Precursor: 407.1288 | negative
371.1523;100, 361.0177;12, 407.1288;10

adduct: [M+Cl]-
neutral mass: 372.1598
formula: C19H21FN4O3
fragments: 371.1523 C19H20FN4O3-
neutral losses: ClH (hydrogen chloride) to 371.1523
smiles: O=C(Nc1ccc(Oc2ccc(F)cc2)nc1)N1CCN2CCOCC2C1
name: N-[6-(4-fluorophenoxy)pyridin-3-yl]-octahydropyrazino[2,1-c][1,4]oxazine-8-carboxamide
instrument: Orbitrap ID-X
collision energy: NCE 15%
